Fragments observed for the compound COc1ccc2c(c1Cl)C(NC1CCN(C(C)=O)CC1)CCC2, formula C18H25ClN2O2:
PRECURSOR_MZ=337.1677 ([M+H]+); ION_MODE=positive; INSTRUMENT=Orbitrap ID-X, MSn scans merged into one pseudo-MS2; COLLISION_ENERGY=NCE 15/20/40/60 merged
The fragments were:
peakList = [(42.034, 59, "C2H4N+"), (43.018, 105, "C2H3O+"), (55.054, 435, "C4H7+"), (56.049, 261, "C3H6N+"), (72.044, 55, "C3H6NO+"), (84.081, 971, "C5H10N+"), (91.054, 118, "C7H7+"), (102.046, 59, "C8H6+"), (115.054, 222, "C9H7+"), (116.062, 49, "C9H8+"), (117.070, 328, "C9H9+"), (126.091, 859, "C7H12NO+"), (128.062, 49, "C10H8+"), (129.070, 69, "C10H9+"), (143.118, 981, "C7H15N2O+"), (144.057, 102), (145.065, 433, "C10H9O+"), (159.080, 137, "C11H11O+"), (160.088, 763), (195.057, 999, "C11H12ClO+")]
